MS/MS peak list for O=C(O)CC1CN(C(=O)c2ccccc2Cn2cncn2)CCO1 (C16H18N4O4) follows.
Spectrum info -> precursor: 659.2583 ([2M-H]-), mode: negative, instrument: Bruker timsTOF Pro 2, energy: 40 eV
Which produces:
strong (>30%): 202.062 329.125 [C16H17N4O4-]
medium (5-30%): 202.051 [C11H8NO3-]
weak (<5%): 245.106 [C12H13N4O2-]
Ion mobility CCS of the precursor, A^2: 252.4
